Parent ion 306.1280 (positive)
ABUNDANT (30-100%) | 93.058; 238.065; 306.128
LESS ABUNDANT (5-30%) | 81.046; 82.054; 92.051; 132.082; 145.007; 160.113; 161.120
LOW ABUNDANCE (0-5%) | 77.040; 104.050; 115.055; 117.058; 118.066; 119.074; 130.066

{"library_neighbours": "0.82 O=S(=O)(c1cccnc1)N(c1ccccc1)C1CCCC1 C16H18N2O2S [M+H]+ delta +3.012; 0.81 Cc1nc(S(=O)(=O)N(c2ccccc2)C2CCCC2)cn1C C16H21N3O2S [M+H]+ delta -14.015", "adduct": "[M+H]+", "formula": "C15H19N3O2S", "fragments": "238.065 C10H12N3O2S+; 161.120 C11H15N+; 132.082 C9H10N+; 93.058 C6H7N+; 82.054 C4H6N2+", "smiles": "Cn1cc(S(=O)(=O)N(c2ccccc2)C2CCCC2)cn1", "instrument": "Bruker timsTOF Pro 2", "collision_energy": "stepped 20/40/60 eV", "ccs": "241.7"}
